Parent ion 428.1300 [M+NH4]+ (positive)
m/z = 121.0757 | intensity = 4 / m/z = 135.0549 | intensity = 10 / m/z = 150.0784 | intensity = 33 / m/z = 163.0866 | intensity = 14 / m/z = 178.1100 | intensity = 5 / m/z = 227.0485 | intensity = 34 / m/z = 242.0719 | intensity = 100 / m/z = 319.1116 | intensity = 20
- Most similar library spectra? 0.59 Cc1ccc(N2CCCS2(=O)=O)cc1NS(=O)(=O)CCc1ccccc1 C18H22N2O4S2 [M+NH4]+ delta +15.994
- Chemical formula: C18H22N2O5S2
- Write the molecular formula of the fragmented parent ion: C18H26N3O5S2+
- Top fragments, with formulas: 319.1116 C16H19N2O3S+, 227.0485 C9H11N2O3S+, 163.0866 C9H11N2O+, 150.0784 C8H10N2O+, 135.0549 C7H7N2O+
- Structure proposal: COc1ccc(N2CCCS2(=O)=O)cc1NS(=O)(=O)c1ccc(C)cc1C
- Which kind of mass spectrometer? Orbitrap ID-X
- Energy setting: stepped or merged NCE 20/30/60
